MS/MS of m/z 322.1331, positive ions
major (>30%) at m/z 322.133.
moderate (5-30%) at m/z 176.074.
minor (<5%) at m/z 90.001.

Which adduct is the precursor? [M+H]+
Proposed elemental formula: C14H19N5O2S
In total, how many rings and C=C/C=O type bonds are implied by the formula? 8
Best-matching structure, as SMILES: c12ccncc1ncnc2NCC1CCN(S(C)(=O)=O)CC1
MS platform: Orbitrap ID-X
Energy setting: 20% (normalized)
